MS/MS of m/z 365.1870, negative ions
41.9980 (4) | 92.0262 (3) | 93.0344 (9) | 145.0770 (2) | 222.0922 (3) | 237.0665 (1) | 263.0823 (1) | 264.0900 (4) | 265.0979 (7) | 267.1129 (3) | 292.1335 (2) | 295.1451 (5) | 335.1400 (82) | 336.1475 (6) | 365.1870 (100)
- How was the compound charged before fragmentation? [M-H]-
- what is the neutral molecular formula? C22H26N2O3
- Which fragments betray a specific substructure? 41.9980 = cyanate
- Number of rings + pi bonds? 11
- Functional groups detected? amide; benzene ring
- In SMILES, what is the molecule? CCOc1ccc(C(=O)Nc2ccc3c(c2)N(C(=O)C(C)C)CCC3)cc1
- Which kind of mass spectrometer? Orbitrap ID-X, MSn scans merged into one pseudo-MS2
- CE: stepped or merged NCE 20/40/45/60
